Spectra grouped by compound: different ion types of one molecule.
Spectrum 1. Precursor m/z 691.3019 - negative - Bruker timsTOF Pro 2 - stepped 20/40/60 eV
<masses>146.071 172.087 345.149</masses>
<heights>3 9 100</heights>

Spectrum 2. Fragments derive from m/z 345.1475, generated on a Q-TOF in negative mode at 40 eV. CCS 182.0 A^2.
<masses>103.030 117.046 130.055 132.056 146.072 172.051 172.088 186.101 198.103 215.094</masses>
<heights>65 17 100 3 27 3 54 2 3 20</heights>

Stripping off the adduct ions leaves 346.1546 from 691.3019 as [2M-H]-, 346.1548 from 345.1475 as [M-H]-.
{"formula": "C19H18N6O", "fragments": "from the [2M-H]- precursor, 345.149 C19H17N6O-, 172.087 C10H10N3-, 146.071 C8H8N3-", "smiles": "N#Cc1ccc(C(=O)N2CCN(Cc3nc4ccccc4[nH]3)CC2)nc1"}
